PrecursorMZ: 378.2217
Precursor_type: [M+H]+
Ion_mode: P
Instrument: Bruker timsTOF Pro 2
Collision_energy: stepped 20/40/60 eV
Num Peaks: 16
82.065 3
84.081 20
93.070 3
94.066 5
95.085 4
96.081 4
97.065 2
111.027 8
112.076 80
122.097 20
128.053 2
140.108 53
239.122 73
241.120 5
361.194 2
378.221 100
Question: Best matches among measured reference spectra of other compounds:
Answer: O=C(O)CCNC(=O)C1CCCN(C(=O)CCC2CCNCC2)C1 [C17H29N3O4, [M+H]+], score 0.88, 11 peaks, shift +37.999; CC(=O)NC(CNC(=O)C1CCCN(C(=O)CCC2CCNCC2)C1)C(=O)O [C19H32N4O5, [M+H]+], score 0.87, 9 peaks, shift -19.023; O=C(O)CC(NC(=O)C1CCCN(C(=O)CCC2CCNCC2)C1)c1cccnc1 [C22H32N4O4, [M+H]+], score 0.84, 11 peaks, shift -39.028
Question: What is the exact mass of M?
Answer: 377.2137
Question: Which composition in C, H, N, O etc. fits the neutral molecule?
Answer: C20H31N3O2S
Question: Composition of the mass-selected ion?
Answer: C20H32N3O2S+
Question: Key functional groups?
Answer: amide, secondary amine, piperidine, thiophene
Question: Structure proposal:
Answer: C1CC(C(=O)NCCc2cccs2)CCN1C(=O)CCC1CCNCC1
